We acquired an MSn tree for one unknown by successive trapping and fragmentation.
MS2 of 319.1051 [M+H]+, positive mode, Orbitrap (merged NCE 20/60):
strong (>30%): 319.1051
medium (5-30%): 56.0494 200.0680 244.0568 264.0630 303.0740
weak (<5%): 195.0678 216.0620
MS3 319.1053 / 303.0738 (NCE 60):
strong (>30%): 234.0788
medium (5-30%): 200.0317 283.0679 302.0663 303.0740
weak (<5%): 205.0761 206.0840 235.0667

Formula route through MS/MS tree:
C17H14F3N2O+, minus CH4 gives C16H10F3N2O+
Neutral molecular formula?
C17H13F3N2O
Inferred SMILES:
c1(CC)nc(=O)c2ccccc2n1-c1cccc(C(F)(F)F)c1
